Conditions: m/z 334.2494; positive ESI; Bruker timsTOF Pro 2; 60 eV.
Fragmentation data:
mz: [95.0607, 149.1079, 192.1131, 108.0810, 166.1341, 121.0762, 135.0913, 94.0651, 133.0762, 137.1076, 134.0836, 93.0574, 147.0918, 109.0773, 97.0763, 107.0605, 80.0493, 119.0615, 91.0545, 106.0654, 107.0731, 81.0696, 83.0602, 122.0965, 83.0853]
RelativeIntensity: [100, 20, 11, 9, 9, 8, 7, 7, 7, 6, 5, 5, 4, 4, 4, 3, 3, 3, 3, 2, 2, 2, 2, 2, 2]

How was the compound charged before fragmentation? [M+H]+. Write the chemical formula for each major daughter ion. 192.1131 C10H14N3O+; 166.1341 C9H16N3+; 149.1079 C9H13N2+; 108.0810 C7H10N+; 95.0607 C5H7N2+. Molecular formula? C19H31N3O2. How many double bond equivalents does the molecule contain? 6. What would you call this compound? 2-(cyclohexyloxy)-1-{3-[(1-methyl-1H-pyrazol-4-yl)methyl]pyrrolidin-1-yl}butan-1-one. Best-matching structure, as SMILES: CCC(OC1CCCCC1)C(=O)N1CCC(Cc2cnn(C)c2)C1.
